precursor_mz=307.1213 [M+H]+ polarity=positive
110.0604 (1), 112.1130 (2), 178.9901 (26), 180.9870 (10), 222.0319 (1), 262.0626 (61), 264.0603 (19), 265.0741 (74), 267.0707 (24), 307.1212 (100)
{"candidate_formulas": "C16H19ClN2O2 (+1.7 ppm), C14H18N4O2S (-3.3 ppm), C14H24ClO3P (-3.7 ppm); 45 CHNOPSFCl formulas within 10 ppm", "formula": "C16H19ClN2O2", "fragments": "265.0741 C13H14ClN2O2+; 262.0626 C14H13ClNO2+; 178.9901 C9H4ClO2+", "neutral_losses": "C2H7N (dimethylamine or ethylamine) to 262.0626", "smiles": "CC1CN(C(=O)c2cc3cc(Cl)ccc3o2)CC1N(C)C", "instrument": "Bruker timsTOF Pro 2", "collision_energy": "20 eV", "ccs": "179.1"}
